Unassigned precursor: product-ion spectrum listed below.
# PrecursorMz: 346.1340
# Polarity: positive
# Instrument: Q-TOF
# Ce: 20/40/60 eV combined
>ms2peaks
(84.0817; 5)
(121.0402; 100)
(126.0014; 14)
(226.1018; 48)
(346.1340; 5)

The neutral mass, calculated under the [M+H]+ assumption, is 346.1340 - 1.0073 = 345.1267 Da.
Accurate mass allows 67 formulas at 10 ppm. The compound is C16H19N5O2S (+2.3 ppm, 10 rings plus double bonds).
Fragment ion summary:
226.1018 C10H16N3OS+, loss of C6H4N2O
126.0014 C5H4NOS+, loss of C11H16N4O
121.0402 C6H5N2O+, loss of C10H15N3OS
84.0817 C5H10N+, loss of C11H10N4O2S; tetrahydropyridinium (piperidine type)
Matched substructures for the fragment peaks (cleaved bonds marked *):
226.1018 *N1CCC(NC(=O)c2scnc2C)CC1
126.0014 *C(=O)c1scnc1C
121.0402 *C(=O)Nc1ccncc1
84.0817 *C1CCN(*)CC1
Taken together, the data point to Cc1ncsc1C(=O)NC1CCN(C(=O)Nc2ccncc2)CC1 (C16H19N5O2S).
